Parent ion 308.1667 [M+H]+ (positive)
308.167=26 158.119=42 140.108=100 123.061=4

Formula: C17H22FNO3
Fragments: 158.119 C8H16NO2+, 140.108 C8H14NO+, 123.061 C8H8F+
Smiles: O=C(O)CCC1CCCCN1C(=O)CCc1ccc(F)cc1
Instrument: Bruker timsTOF Pro 2
Collision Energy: 20 eV
